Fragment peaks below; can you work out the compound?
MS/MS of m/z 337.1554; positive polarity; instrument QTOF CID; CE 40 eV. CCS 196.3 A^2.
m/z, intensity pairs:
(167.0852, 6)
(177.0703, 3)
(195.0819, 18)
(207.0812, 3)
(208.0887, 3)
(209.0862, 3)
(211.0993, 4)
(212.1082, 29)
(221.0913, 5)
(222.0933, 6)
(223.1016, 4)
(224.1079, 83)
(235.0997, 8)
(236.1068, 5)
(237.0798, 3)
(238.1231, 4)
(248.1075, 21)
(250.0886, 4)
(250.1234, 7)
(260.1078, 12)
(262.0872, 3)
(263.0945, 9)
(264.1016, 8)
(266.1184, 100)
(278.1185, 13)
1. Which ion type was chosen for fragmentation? [M+H]+
2. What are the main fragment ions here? 266.1184 C17H16NO2+, 248.1075 C17H14NO+, 224.1079 C15H14NO+, 212.1082 C14H14NO+, 195.0819 C14H11O+
3. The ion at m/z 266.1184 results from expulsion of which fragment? C3H5NO
4. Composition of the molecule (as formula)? C20H20N2O3
5. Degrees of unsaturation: 12
6. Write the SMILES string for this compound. CC(=O)N1CC(C(=O)Nc2cccc(-c3ccc4c(c3)CCO4)c2)C1
